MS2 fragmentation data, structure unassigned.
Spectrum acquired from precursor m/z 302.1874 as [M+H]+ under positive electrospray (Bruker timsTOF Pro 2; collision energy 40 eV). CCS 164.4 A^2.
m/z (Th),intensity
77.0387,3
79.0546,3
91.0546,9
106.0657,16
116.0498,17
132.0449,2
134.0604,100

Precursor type [M+H]+; M(neutral) = 302.1874 - 1.0073 = 301.1801 Da.
Accurate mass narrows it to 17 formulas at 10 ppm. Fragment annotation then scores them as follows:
C17H23N3O2 +3.6 ppm, 100%
C12H24ClN7 +6.5 ppm, 88%
C12H21F2N7 -8.4 ppm, 88%
Top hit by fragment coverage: C17H23N3O2 [+3.6 ppm, RDBE 8]
Fragment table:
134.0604 C8H8NO+, loss of C9H16N2O
116.0498 C8H6N+, loss of C9H18N2O2
106.0657 C7H8N+, loss of C10H16N2O2
91.0546 C7H7+, loss of C10H17N3O2
79.0546 C6H7+, loss of C11H17N3O2
77.0387 C6H5+, loss of C11H19N3O2; phenyl
Fragment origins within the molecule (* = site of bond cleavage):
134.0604 *C(=O)c1ccccc1NC
106.0657 *c1ccccc1NC
79.0546 *c1ccccc1*
77.0387 *c1ccccc1*
Output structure C1CN(C(=O)c2ccccc2NC)CCN(C(=O)C2CC2)C1, formula C17H23N3O2.
